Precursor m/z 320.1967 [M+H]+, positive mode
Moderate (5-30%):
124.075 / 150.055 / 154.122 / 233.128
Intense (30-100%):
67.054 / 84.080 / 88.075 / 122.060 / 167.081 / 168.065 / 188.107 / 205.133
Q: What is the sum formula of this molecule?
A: C17H25N3O3
Q: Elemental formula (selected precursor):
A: C17H26N3O3+
Q: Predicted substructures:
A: amide, tertiary amine, morpholine
Q: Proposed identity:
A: N-{[1-(morpholin-4-yl)cyclobutyl]methyl}-4,5,6,7-tetrahydro-1,2-benzoxazole-3-carboxamide
Q: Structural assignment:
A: O=C(NCC1(N2CCOCC2)CCC1)c1noc2c1CCCC2
Q: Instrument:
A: Orbitrap ID-X
Q: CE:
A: NCE 45%
